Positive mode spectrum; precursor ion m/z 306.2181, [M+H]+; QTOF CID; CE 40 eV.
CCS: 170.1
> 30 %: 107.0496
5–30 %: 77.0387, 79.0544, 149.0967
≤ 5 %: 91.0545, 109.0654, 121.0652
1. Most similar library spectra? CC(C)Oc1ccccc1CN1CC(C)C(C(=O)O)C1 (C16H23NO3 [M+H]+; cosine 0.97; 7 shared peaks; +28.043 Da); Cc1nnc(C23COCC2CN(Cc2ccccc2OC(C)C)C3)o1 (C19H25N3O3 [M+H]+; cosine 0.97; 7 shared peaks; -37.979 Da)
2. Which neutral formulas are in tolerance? C17H27N3O2 (+1.6 ppm), C16H32ClNO2 (-4.4 ppm), C10H24FN9O (+6.7 ppm), C14H31N3O2S (-9.4 ppm); 9 CHNOPSFCl formulas within 10 ppm
3. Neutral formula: C17H27N3O2
4. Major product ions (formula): 149.0967 C10H13O+; 121.0652 C8H9O+; 107.0496 C7H7O+; 91.0545 C7H7+; 79.0544 C6H7+; 77.0387 C6H5+
5. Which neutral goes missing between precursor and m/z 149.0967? C7H15N3O
6. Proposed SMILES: O=C(N)NCC1CCCCN1Cc1ccccc1OC(C)C
